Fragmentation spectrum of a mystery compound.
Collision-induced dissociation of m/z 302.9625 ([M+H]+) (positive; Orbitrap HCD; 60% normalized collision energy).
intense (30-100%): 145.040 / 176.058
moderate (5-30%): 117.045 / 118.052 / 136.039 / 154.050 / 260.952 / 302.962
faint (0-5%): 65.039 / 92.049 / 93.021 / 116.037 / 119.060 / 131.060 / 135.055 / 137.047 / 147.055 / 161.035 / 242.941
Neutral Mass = 301.9552
Precursor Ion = C9H8IN2O2+
Fragments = 176.058 C9H8N2O2+; 145.040 C8H5N2O+; 117.045 C7H5N2+
Neutral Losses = I (an iodine radical) to 176.058
Formula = C9H7IN2O2
Rdbe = 7
Groups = ester; methoxy; pyridine; imidazole
Smiles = COC(=O)c1ccc2ncc(I)n2c1
